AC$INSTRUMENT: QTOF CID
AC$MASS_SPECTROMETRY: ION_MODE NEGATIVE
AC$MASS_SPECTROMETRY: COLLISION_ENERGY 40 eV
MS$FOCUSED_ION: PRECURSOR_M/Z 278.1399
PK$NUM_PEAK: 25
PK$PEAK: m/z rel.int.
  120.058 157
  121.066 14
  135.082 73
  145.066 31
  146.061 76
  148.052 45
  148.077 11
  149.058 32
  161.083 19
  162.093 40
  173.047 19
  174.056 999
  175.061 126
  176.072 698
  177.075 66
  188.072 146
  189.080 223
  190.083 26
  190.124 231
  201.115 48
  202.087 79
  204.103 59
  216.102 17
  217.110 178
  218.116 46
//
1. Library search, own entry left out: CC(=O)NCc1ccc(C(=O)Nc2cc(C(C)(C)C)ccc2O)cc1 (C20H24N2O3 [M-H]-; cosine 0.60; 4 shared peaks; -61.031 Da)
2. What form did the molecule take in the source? [M-H]-
3. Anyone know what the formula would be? C15H21NO4
4. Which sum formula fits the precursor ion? C15H20NO4-
5. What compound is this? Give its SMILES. CCCN(CC(=O)O)C(=O)c1cc(C)c(OC)c(C)c1
